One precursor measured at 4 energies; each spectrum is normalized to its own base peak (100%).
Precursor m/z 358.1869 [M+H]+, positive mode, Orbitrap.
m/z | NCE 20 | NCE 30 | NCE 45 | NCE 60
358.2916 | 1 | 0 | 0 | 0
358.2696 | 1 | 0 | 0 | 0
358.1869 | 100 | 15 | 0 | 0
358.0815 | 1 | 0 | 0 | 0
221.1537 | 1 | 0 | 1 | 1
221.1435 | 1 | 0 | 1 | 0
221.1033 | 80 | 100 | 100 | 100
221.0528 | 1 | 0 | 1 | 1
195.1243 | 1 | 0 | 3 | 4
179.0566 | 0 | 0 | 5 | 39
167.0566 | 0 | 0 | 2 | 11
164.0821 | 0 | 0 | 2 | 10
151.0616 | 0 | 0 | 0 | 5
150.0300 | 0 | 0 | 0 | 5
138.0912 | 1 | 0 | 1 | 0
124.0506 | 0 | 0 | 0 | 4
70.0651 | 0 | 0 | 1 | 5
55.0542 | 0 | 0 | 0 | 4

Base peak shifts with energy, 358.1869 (C18H24N5O3+) first, then 221.1033 (C10H13N4O2+) at the top of the ramp.
{"fragments": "221.1033 C10H13N4O2+; 179.0566 C7H7N4O2+; 167.0566 C6H7N4O2+; 164.0821 C8H10N3O+", "formula": "C18H23N5O3", "smiles": "COc1ccc(NC(=O)Nc2cnc(OC)nc2N2CCCC2)c(C)c1"}
